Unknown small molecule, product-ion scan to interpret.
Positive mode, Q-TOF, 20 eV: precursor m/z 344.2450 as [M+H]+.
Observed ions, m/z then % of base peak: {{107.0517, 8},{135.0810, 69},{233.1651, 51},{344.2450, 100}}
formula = C19H29N5O
smiles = CCOc1ccc(CN2CCN(Cc3nnc(CC)n3C)CC2)cc1
